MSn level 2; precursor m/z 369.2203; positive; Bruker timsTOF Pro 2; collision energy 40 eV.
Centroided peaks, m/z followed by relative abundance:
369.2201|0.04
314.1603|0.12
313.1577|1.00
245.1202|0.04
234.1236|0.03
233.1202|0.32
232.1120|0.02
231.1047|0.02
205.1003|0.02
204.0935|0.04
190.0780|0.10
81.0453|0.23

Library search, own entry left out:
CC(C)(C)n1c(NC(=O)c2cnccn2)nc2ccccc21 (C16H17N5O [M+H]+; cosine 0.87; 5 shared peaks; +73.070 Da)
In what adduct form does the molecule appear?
[M+H]+
Which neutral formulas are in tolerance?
C20H25FN6 (+1.5 ppm), C12H26F6N6 (+1.9 ppm), C20H33O4P (+3.7 ppm), C19H32ClF3O (+9.9 ppm); 45 CHNOPSFCl formulas within 10 ppm
Candidate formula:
C20H25FN6
Compound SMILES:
CC(C)(C)n1cc(CN2CCn3c(Cc4ccccc4F)nnc3C2)cn1
